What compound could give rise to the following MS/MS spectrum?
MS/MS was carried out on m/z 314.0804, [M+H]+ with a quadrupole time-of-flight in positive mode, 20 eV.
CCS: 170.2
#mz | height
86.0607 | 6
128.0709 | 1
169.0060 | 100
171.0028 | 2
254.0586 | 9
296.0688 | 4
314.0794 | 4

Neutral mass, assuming [M+H]+: 314.0804 - 1.0073 = 313.0731 Da.
Taking C14H16ClNO5 from the 61 candidates at 10 ppm (+4.5 ppm error, RDBE 7).
Main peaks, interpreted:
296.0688 C14H15ClNO4+, loss of water (H2O)
254.0586 C12H13ClNO3+, loss of acetic acid (C2H4O2)
169.0060 C8H6ClO2+, loss of C6H11NO3
86.0607 C4H8NO+, loss of C10H9ClO4
This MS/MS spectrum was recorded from COc1cc(C(=O)N2CCOCC2CC(=O)O)ccc1Cl, which has the formula C14H16ClNO5.
